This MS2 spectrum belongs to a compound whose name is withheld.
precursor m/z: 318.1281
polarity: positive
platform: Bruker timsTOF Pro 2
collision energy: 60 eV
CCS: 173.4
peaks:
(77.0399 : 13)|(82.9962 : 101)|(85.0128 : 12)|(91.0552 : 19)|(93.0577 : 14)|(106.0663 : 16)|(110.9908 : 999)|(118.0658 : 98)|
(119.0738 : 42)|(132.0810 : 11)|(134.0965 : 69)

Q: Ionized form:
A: [M+H]+
Q: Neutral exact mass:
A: 317.1198
Q: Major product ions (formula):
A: 118.0658 C8H8N+, 110.9908 C5H3OS+, 82.9962 C4H3S+
Q: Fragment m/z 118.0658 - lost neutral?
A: C8H12N2O2S
Q: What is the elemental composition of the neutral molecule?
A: C16H19N3O2S
Q: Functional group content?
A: amide, aniline nitrogen, benzene ring, thiophene
Q: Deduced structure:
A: CC(CNc1ccccc1)NC(=O)CNC(=O)c1ccsc1
Q: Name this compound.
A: N-[1-(phenylamino)propan-2-yl]-2-[(thiophen-3-yl)formamido]acetamide
